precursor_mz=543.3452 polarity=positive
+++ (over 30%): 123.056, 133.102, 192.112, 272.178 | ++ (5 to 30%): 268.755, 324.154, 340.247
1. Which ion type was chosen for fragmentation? [2M+H]+
2. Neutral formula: C16H21N3O
3. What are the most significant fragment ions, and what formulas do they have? 272.178 C16H22N3O+, 133.102 C10H13+, 123.056 C6H7N2O+
4. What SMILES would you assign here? CCc1ccc(CCNC(=O)c2cc(C)n(C)n2)cc1
5. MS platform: Bruker timsTOF Pro 2
6. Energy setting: 60 eV
7. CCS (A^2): 234.7
